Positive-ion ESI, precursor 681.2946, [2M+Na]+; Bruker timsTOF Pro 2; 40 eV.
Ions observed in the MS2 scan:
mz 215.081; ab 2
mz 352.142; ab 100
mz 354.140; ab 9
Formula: C13H23N5O3S
Fragments: 352.142 C13H23N5NaO3S+
